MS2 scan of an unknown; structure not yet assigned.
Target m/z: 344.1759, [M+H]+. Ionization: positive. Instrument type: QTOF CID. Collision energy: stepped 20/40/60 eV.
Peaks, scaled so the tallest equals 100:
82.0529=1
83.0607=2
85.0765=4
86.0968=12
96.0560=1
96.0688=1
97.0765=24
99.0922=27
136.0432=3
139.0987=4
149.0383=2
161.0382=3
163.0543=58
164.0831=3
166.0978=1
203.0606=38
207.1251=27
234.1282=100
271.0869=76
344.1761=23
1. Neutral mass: 343.1678
2. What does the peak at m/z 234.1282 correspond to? C9H20N3O2S+
3. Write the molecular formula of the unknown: C14H25N5O3S
4. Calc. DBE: 5
5. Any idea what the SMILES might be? C1CN(Cc2noc(C3CC3)n2)CCN1S(=O)(=O)N(CC)CC
